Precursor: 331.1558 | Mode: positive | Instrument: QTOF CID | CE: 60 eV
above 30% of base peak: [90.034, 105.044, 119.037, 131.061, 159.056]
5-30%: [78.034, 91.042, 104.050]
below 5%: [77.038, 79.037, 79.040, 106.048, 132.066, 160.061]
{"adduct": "[M+H]+", "neutral_mass": "330.1481", "formula": "C20H18N4O", "smiles": "C=CCN(Cc1ccc(C#N)cc1)C(=O)c1nc(C)n2ccccc12"}
